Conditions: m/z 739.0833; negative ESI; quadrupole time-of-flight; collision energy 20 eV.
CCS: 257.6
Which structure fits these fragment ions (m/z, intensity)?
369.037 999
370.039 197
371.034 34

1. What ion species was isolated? [2M-H]-
2. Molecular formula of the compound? C18H14N2O3S2
3. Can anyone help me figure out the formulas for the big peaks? 369.037 C18H13N2O3S2-
